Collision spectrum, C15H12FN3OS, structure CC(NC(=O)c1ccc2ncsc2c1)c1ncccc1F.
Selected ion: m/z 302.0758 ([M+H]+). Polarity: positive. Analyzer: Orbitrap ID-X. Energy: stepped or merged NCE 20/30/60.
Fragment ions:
46.9948 <4> / 61.0104 <3> / 62.0182 <20> / 124.0555 <27> / 134.0057 <27> / 152.0164 <12> / 162.0007 <100> / 162.0125 <17> / 179.0275 <4> / 302.0763 <14>
